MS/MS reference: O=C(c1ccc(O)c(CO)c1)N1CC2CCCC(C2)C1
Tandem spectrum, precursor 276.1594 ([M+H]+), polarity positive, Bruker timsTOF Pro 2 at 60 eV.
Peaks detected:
strong (>30%): 77.039 [C6H5+] 105.034 [C7H5O+] 133.029 [C8H5O2+]
medium (5-30%): 67.055 [C5H7+] 79.055 [C6H7+] 81.071 [C6H9+] 109.102 [C8H13+]
weak (<5%): 91.055 [C7H7+] 107.050 [C7H7O+] 107.086 [C8H11+] 124.113 [C8H14N+]
